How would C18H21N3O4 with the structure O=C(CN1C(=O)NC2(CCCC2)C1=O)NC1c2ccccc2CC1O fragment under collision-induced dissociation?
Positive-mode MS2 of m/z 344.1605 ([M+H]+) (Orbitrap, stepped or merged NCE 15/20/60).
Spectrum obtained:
55.0177 ... 7 "C3H3O+", 67.0540 ... 4 "C5H7+", 79.0540 ... 10 "C6H7+", 82.0649 ... 4 "C5H8N+", 91.0540 ... 10 "C7H7+", 95.0489 ... 4 "C6H7O+", 96.0805 ... 12 "C6H10N+", 103.0539 ... 6 "C8H7+", 105.0696 ... 43 "C8H9+", 110.0598 ... 8 "C6H8NO+", 115.0541 ... 32 "C9H7+", 132.0807 ... 6 "C9H10N+", 133.0647 ... 58 "C9H9O+", 139.0864 ... 64 "C7H11N2O+", 167.0815 ... 11 "C8H11N2O2+", 185.0922 ... 19, 194.0925 ... 21 "C9H12N3O2+", 195.0764 ... 30 "C9H11N2O3+", 212.1030 ... 39 "C9H14N3O3+", 326.1497 ... 100 "C18H20N3O3+"
